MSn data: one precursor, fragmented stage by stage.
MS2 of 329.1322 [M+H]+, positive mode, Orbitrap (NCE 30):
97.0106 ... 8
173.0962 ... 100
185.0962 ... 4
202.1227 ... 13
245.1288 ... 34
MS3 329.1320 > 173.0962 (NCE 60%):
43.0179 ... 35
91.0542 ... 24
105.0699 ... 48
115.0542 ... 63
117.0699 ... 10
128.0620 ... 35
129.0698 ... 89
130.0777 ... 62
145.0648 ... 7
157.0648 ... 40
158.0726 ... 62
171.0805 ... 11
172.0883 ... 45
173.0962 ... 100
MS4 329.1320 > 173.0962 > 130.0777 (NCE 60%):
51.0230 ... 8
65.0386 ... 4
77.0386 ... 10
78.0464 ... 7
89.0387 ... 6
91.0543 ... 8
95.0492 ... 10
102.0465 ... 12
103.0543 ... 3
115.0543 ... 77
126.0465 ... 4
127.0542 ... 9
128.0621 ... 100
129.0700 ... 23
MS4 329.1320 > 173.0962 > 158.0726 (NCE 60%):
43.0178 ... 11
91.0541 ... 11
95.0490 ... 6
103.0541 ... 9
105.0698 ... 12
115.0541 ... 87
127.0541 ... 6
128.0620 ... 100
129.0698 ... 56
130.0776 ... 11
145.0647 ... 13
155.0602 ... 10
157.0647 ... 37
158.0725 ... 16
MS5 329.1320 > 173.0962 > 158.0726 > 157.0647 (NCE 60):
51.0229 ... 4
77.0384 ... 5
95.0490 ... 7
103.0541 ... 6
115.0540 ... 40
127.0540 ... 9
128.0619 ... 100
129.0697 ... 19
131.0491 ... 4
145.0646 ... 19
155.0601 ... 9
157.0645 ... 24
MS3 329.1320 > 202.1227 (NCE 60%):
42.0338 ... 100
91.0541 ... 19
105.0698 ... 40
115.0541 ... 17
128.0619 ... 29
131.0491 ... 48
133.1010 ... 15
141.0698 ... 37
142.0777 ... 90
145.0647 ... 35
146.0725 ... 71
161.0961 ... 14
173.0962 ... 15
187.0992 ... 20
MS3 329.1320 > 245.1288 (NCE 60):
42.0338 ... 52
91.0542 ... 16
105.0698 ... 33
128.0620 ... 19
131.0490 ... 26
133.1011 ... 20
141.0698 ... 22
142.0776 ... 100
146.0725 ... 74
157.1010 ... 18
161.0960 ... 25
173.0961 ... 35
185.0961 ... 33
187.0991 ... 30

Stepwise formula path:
C18H21N2O2S+ -(C6H8N2OS)-> C12H13O+ -(C2H3O)-> C10H10+
C18H21N2O2S+ -(C6H8N2OS)-> C12H13O+ -(CH3)-> C11H10O+ -(H)-> C11H9O+
C18H21N2O2S+ -(C5H5NOS)-> C13H16NO+
C18H21N2O2S+ -(C4H4S)-> C14H17N2O2+
Question: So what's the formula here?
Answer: C18H20N2O2S
Question: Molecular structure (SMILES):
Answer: Cc1cc2c(cc1C)C1CC(C)(O2)N(Cc2cccs2)C(=O)N1
